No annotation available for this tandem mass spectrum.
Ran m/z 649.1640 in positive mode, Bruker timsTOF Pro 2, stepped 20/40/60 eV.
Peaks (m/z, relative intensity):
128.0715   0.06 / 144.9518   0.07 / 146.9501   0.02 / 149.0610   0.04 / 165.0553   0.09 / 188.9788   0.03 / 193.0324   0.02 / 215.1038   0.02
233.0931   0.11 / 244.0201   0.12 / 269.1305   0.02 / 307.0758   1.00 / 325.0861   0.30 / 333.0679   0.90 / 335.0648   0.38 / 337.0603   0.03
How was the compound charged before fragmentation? [2M+H]+
State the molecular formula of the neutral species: C14H16N2O5S
Structure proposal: COc1ccc(CNC(=O)CN2CSCC2=O)cc1C(=O)O
